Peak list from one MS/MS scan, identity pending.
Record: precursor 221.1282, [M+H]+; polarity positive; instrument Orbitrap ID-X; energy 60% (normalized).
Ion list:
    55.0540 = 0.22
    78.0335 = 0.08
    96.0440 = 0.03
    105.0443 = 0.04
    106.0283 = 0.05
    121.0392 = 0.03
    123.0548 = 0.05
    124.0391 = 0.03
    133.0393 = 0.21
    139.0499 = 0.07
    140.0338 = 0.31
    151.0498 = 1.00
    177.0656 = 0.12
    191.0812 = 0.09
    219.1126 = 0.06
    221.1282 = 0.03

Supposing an [M+H]+ ion, M works out to 221.1282 - 1.0073 = 220.1209 Da.
Within 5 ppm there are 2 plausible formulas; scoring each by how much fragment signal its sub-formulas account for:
C12H16N2O2 -1.2 ppm, 87%
C7H17ClN6 +2.7 ppm, 9%
The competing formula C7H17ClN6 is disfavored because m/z 106.0283, explained by C12H16N2O2 as C6H4NO+, is not a subformula ion of it.
The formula C12H16N2O2 best accounts for the observed fragments, at -1.2 ppm and RDBE 6.
Candidate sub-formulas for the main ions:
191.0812 C10H11N2O2+, loss of C2H6
177.0656 C9H9N2O2+, loss of C3H8
151.0498 C7H7N2O2+, loss of C5H10
133.0393 C7H5N2O+, loss of C5H12O
55.0540 C4H7+, loss of C8H10N2O2
Hence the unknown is CC1CCN(c2ccc(C(=O)O)cn2)CC1, corresponding to C12H16N2O2.
